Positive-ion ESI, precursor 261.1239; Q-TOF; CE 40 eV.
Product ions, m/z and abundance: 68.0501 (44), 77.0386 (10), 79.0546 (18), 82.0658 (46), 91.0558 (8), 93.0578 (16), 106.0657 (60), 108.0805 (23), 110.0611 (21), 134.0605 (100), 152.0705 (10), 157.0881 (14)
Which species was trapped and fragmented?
[M+H]+
Exercise: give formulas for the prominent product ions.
134.0605 C8H8NO+; 106.0657 C7H8N+; 82.0658 C5H8N+
Fragment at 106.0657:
C7H8N+
Proposed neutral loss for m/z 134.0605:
C6H9NO2
What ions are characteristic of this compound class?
77.0386 = phenyl
Formula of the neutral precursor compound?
C14H16N2O3
What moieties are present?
carboxylic acid, aniline nitrogen, benzene ring
Candidate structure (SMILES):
Cc1cc(C(=O)O)ccc1NCc1c(C)noc1C
Exam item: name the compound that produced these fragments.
4-{[(3,5-dimethyl-1,2-oxazol-4-yl)methyl]amino}-3-methylbenzoic acid
